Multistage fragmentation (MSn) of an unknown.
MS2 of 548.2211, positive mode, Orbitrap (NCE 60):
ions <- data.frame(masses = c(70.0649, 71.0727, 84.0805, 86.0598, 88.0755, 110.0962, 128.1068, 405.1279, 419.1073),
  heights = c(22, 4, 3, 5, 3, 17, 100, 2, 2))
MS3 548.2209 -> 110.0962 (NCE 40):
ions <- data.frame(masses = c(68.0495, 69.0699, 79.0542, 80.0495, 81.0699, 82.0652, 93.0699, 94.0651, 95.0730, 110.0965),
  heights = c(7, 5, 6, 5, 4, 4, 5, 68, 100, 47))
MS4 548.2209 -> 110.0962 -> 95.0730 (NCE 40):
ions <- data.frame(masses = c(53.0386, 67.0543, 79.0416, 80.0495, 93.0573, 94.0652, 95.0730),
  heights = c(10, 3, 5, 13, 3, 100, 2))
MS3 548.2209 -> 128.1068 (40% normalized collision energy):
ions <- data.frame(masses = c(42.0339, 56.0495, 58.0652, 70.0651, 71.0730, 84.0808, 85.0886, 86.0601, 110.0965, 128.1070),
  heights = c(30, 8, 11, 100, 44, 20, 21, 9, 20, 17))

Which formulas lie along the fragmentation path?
C30H34N3O5S+ -(C23H22N2O5S)-> C7H12N+ -(CH3)-> C6H9N+
C30H34N3O5S+ -(C23H20N2O4S)-> C7H14NO+
Adduct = [M+H]+
Formula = C30H33N3O5S
Smiles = c12cccc(-c3cc(=O)cc(N4CCOCC4)o3)c1Sc1ccc(NC(=O)CN3CC(C)OC(C)C3)cc1C2
